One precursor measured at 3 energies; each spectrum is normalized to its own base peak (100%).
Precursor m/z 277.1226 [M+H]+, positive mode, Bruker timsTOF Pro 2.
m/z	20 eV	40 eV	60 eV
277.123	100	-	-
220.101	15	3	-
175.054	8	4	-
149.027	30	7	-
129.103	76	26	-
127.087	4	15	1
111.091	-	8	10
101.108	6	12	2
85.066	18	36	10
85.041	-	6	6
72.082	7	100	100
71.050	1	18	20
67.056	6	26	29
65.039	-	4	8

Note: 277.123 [C11H21N2O4S+] is the top peak at low CE, replaced by 72.082 [C4H10N+] once the energy is high.
Fragments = 220.101 C9H18NO3S+, 149.027 C5H9O3S+, 129.103 C6H13N2O+, 127.087 C6H11N2O+, 111.091 C6H11N2+, 101.108 C5H13N2+, 85.066 C5H9O+, 72.082 C4H10N+
Formula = C11H20N2O4S
Smiles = CC1(C)CNC(=O)C1NS(=O)(=O)CC1CCCO1
